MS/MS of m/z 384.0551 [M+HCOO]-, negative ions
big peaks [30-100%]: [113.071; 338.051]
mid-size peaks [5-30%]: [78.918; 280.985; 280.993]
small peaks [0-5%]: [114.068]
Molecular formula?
C14H18BrN3O2
What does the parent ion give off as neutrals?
CH2O2 (formic acid from the adduct) to 338.051
What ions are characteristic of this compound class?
78.918 = bromide
Give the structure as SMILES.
C(=C)CNC(=O)CNC(=O)NCc1cccc(C)c1Br
Which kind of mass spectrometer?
Bruker timsTOF Pro 2
Energy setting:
20 eV
Collision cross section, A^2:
193.6
